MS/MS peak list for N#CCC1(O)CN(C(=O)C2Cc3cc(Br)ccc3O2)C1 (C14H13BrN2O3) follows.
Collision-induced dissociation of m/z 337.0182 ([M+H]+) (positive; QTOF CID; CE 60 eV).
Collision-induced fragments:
82.0301[2] (C4H4NO+); 89.0395[7] (C7H5+); 90.0469[16] (C7H6+); 102.0473[3] (C8H6+); 118.0421[100] (C8H6O+); 168.9654[9] (C7H6Br+).
